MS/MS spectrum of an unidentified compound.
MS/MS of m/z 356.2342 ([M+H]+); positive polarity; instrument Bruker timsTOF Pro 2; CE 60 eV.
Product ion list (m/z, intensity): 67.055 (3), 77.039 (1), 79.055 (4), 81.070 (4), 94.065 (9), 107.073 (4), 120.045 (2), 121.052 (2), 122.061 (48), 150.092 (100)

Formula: C21H29N3O2
Smiles: CCN1CC(CN(C)C(=O)c2cc(C)n(CC)c2C)Oc2ccccc21
